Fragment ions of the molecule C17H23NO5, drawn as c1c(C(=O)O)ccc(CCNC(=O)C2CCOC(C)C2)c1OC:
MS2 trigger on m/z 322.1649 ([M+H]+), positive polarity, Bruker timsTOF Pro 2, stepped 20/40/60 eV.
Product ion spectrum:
- 77.0397|9 = C6H5+
- 79.0552|11 = C6H7+
- 81.0709|7 = C6H9+
- 91.0552|4 = C7H7+
- 103.0552|12 = C8H7+
- 105.0706|20 = C8H9+
- 120.0583|2 = C8H8O+
- 127.0763|8 = C7H11O2+
- 131.0500|5 = C9H7O+
- 133.0658|5 = C9H9O+
- 135.0810|8 = C9H11O+
- 149.0607|7 = C9H9O2+
- 161.0607|12 = C10H9O2+
- 164.0478|4
- 178.0868|6 = C10H12NO2+
- 179.0714|72 = C10H11O3+
- 196.0975|32 = C10H14NO3+
- 304.1547|32 = C17H22NO4+
- 322.1658|100 = C17H24NO5+
